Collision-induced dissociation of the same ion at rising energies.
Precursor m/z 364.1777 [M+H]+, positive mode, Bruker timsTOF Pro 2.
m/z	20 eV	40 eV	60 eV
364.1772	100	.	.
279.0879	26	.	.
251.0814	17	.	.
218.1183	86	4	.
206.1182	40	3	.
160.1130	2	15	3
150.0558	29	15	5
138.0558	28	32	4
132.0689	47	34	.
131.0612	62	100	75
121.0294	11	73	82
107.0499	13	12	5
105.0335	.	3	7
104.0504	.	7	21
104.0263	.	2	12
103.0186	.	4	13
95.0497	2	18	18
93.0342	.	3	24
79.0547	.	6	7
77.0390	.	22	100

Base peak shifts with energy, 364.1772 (C20H22N5O2+) first, then 77.0390 (C6H5+) at the top of the ramp.
1. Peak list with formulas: 279.0879 C15H11N4O2+; 218.1183 C13H16NO2+; 206.1182 C12H16NO2+; 160.1130 C11H14N+; 150.0558 C8H8NO2+; 138.0558 C7H8NO2+; 121.0294 C7H5O2+; 107.0499 C7H7O+
2. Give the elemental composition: C20H21N5O2
3. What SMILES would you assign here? C1(NC(=O)c2ccc(OCc3nnnn3-c3ccccc3)cc2)CCCC1
